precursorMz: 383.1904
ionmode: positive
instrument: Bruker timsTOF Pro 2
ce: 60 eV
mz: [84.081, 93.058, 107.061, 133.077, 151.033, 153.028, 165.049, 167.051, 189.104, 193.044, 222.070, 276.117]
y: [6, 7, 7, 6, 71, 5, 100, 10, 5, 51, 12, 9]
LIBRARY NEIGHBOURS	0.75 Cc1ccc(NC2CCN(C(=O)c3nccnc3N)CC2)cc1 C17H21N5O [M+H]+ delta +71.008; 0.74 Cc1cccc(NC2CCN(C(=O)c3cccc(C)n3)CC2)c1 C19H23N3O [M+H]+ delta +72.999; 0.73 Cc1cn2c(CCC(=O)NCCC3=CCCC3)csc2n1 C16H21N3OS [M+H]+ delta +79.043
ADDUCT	[M+H]+
CANDIDATE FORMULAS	C21H26N4OS (+1.0 ppm), C17H32ClFN2O2S (-6.8 ppm), C17H29ClF6 (-8.0 ppm); 72 CHNOPSFCl formulas within 10 ppm
FORMULA	C21H26N4OS
FRAGMENTS	276.117 C14H18N3OS+, 222.070 C10H12N3OS+, 193.044 C9H9N2OS+, 165.049 C8H9N2S+, 151.033 C7H7N2S+, 133.077 C8H9N2+, 93.058 C6H7N+, 84.081 C5H10N+
RDBE	11
NAME	1-{4-[methyl(phenyl)amino]piperidin-1-yl}-3-{6-methylimidazo[2,1-b][1,3]thiazol-3-yl}propan-1-one
SMILES	Cc1cn2c(CCC(=O)N3CCC(N(C)c4ccccc4)CC3)csc2n1
